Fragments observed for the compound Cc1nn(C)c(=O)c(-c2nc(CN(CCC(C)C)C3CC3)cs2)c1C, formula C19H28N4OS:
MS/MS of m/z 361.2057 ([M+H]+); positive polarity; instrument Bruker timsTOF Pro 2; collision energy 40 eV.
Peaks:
big peaks [30-100%] | 234.070; 164.083
mid-size peaks [5-30%] | 206.075; 203.027; 236.069; 70.995
small peaks [0-5%] | 177.046; 219.046; 175.033
CCS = 187.5
